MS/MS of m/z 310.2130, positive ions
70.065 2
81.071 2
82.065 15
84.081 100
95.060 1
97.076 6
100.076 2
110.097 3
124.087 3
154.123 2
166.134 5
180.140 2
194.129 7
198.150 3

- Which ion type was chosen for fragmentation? [M+H]+
- State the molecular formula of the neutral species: C16H27N3O3
- Which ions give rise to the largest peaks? 194.129 C10H16N3O+, 84.081 C5H10N+, 82.065 C5H8N+
- Enter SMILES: CCCc1noc(CN2CCCC2C2COCCC2(C)O)n1
- Common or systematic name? 4-methyl-3-{1-[(3-propyl-1,2,4-oxadiazol-5-yl)methyl]pyrrolidin-2-yl}oxan-4-ol
- Which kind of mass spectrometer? Bruker timsTOF Pro 2
- Energy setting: 40 eV
- Collision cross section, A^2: 173.5
